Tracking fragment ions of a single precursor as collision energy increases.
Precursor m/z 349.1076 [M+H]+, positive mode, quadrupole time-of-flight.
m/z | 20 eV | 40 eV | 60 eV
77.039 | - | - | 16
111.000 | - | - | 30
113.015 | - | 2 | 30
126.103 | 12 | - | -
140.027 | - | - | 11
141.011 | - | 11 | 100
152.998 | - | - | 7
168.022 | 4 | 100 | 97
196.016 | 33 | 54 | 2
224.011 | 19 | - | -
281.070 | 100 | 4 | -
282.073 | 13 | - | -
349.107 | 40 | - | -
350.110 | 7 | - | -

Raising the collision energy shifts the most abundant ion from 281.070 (C13H14ClN2O3+) to 141.011 (C7H6ClO+).
fragments: 281.070 C13H14ClN2O3+, 224.011 C10H7ClNO3+, 196.016 C9H7ClNO2+, 168.022 C8H7ClNO+, 141.011 C7H6ClO+, 140.027 C7H7ClN+, 126.103 C6H12N3+, 113.015 C6H6Cl+
formula: C16H17ClN4O3
smiles: CC(Cn1cccn1)NC(=O)CN1C(=O)COc2ccc(Cl)cc21
